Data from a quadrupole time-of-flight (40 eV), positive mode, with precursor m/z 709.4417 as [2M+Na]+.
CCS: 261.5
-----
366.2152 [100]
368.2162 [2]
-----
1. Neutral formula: C20H29N3O2
2. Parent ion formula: C40H58N6NaO4+
